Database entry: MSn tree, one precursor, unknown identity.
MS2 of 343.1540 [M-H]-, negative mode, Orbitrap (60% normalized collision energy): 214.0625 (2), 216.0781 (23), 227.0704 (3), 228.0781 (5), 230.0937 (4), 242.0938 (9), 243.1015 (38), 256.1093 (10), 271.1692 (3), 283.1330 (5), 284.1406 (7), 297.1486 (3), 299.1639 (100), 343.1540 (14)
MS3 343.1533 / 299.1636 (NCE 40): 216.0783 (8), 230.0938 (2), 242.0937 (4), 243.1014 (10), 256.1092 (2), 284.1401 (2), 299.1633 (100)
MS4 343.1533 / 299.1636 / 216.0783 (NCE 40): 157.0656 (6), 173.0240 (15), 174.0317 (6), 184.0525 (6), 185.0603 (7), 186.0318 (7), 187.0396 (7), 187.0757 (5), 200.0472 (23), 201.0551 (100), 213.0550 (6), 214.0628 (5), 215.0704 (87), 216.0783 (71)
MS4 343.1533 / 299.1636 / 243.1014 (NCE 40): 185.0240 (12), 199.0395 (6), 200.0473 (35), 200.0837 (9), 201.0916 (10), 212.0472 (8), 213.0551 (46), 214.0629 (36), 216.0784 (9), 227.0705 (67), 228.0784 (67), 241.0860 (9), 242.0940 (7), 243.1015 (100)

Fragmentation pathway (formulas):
C20H23O5-, minus CO2 gives C19H23O3-, minus C6H11 gives C13H12O3-
C20H23O5-, minus CO2 gives C19H23O3-, minus C4H8 gives C15H15O3-
FORMULA: C20H24O5
SMILES: CC(C)c1cc2c(c(O)c1O)C13CCCC(C)(C)C1C(OC3=O)C2=O
NAME: Galdosol
